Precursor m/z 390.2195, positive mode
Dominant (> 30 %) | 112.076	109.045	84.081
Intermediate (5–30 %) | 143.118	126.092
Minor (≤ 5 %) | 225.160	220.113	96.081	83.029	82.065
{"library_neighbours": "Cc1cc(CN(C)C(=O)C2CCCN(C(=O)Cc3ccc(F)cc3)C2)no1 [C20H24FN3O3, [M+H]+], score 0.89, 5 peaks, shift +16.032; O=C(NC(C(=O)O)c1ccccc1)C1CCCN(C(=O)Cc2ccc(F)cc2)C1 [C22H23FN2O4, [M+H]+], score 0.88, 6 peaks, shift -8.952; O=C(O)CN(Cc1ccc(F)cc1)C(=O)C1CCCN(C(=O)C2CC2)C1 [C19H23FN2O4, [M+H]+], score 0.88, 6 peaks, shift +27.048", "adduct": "[M+H]+", "neutral_mass": "389.2115", "candidate_formulas": "C21H28FN3O3 (+1.9 ppm), C19H25F2N7 (-4.4 ppm), C26H28FNO (-8.4 ppm), C18H30ClF2N5 (-9.1 ppm); 62 CHNOPSFCl formulas within 10 ppm", "formula": "C21H28FN3O3", "precursor_ion": "C21H29FN3O3+", "fragments": "143.118 C7H15N2O+; 126.092 C7H12NO+; 112.076 C6H10NO+; 109.045 C7H6F+; 96.081 C6H10N+; 84.081 C5H10N+", "smiles": "CC(=O)NC1CCCN(C(=O)C2CCCN(C(=O)Cc3ccc(F)cc3)C2)C1", "instrument": "Bruker timsTOF Pro 2", "collision_energy": "60 eV", "ccs": "191.5"}
